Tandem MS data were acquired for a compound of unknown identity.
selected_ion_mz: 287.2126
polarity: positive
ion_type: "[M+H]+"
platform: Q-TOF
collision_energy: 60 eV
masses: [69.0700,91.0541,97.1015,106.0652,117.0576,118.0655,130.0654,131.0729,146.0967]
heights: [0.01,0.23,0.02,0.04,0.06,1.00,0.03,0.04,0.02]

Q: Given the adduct [M+H]+, what is the neutral mass? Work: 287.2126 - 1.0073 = 286.2053 Da.
8 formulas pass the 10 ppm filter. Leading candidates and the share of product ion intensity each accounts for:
C18H26N2O +2.8 ppm, 100%
C16H31O2P -2.9 ppm, 2%
C17H31ClO -3.6 ppm, 2%
C11H23FN8 +8.2 ppm, 28%
C18H26N2O explains the most fragment signal, so it is taken as the formula (+2.8 ppm, 7 rings plus double bonds).
MS2 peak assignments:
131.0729 C9H9N+, loss of C9H18NO
118.0655 C8H8N+, loss of C10H19NO
117.0576 C8H7N+, loss of C10H20NO
106.0652 C7H8N+, loss of C11H19NO
91.0541 C7H7+, loss of C11H20N2O; benzyl/tropylium
Pieces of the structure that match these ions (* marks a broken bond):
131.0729 *CC1CNc2ccccc21
118.0655 *C1CNc2ccccc21
117.0576 *C1CNc2ccccc21
106.0652 *CNc1ccccc1*
Annotation: O=C(CC1CCCCC1)NCCC1CNc2ccccc21, C18H26N2O
